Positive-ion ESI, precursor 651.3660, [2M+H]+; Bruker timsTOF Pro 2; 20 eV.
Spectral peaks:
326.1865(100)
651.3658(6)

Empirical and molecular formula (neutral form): C19H23N3O2
Which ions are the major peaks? 326.1865 C19H24N3O2+
